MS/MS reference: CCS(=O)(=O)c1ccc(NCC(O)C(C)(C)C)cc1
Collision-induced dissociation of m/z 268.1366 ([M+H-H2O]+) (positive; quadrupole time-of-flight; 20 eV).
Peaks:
119.073 5
198.059 12
212.074 100
226.090 2
268.136 29
